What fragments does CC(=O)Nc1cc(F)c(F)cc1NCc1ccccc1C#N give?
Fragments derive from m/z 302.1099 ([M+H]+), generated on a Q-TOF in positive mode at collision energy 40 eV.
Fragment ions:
89.0388 21 C7H5+
116.0499 225 C8H6N+
143.0425 130 C6H5F2N2+
144.0502 999 C6H6F2N2+
169.0579 55 C8H7F2N2+
186.0610 28 C8H8F2N2O+
242.0650 57 C14H8F2N2+
243.0737 872 C14H9F2N2+
260.1003 169 C14H12F2N3+
267.0733 30
Ion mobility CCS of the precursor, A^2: 161.8
